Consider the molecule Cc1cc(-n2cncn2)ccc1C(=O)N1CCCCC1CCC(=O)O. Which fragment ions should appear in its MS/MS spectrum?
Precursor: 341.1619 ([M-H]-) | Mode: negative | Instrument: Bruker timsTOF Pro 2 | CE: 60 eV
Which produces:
**30-100%** 68.025, 130.053, 131.061
**5-30%** 157.064, 158.072
Ion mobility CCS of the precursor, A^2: 189.9
